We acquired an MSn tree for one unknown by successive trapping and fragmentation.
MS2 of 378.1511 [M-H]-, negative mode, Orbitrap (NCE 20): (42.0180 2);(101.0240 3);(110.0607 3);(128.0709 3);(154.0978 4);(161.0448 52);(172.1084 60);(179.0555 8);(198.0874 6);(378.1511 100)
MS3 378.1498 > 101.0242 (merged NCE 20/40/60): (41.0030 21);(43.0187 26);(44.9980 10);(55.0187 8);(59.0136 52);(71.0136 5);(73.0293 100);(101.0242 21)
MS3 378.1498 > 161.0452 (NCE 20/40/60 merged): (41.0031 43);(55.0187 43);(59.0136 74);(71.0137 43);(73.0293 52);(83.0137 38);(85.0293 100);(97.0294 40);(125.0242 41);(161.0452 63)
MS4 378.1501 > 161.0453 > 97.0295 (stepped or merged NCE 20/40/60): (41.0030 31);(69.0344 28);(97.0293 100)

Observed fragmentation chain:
C14H24N3O9- -(C10H19N3O6)-> C4H5O3-
C14H24N3O9- -(C8H15N3O4)-> C6H9O5- -(CH4O3)-> C5H5O2-
Question: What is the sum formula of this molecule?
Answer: C14H25N3O9
Question: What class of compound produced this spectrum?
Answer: Carbohydrates and carbohydrate conjugates
Question: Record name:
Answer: Kasuminl
Question: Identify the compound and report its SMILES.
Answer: CC1OC(OC2C(O)C(O)C(O)C(O)C2O)C(N)CC1N=C(N)C(=O)O
Question: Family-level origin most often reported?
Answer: Streptomycetaceae
